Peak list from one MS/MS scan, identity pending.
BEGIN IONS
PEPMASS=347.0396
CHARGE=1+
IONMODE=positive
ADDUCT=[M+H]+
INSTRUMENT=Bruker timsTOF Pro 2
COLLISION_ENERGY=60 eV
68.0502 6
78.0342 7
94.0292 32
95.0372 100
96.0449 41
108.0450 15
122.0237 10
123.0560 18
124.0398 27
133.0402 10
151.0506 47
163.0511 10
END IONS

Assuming [M+H]+, what neutral mass results? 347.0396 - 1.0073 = 346.0323 Da.
The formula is C16H15BrN2O2 (+1.8 ppm, RDBE 10).
So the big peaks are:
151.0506 C7H7N2O2+, loss of C9H9Br
124.0398 C6H6NO2+, loss of C10H10BrN
123.0560 C6H7N2O+, loss of C10H9BrO
108.0450 C6H6NO+, loss of C10H10BrNO
96.0449 C5H6NO+, loss of C11H10BrNO
95.0372 C5H5NO+, loss of C11H11BrNO
94.0292 C5H4NO+, loss of C11H12BrNO
Structure: O=C(c1cncc(O)c1)N1CC(Cc2ccc(Br)cc2)C1 (C16H15BrN2O2).
